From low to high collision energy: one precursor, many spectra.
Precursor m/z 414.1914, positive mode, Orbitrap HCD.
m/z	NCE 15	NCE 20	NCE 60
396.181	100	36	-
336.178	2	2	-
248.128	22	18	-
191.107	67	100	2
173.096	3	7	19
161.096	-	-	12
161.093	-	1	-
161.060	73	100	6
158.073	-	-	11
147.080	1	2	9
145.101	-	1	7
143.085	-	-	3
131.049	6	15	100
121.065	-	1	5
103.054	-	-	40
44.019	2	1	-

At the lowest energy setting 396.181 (C23H26NO5+) is the base peak; at the highest, 131.049 (C9H7O+) is.
Ion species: [M+H]+. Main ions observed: 396.181 C23H26NO5+; 248.128 C14H18NO3+; 191.107 C12H15O2+; 173.096 C12H13O+; 161.096 C11H13O+; 161.060 C10H9O2+; 158.073 C11H10O+; 131.049 C9H7O+. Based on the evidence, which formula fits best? C23H27NO6. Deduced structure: COc1ccccc1C1(C(=O)NCCC(O)c2ccc3c(c2)OCO3)CCOCC1.
